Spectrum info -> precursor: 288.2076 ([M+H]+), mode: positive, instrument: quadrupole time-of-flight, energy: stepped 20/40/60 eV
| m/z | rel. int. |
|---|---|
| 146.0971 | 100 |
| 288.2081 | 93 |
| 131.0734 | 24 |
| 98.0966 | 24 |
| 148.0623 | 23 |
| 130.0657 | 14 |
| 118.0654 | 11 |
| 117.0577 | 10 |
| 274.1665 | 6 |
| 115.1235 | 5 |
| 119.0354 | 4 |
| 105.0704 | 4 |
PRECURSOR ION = C17H26N3O+
FRAGMENTS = 146.0971 C10H12N+, 131.0734 C9H9N+, 98.0966 C6H12N+
FORMULA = C17H25N3O
GROUPS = amide; tertiary amine; aniline nitrogen; benzene ring; piperidine
SMILES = CN1CCC(NC(=O)C2CC(C)Nc3ccccc32)CC1
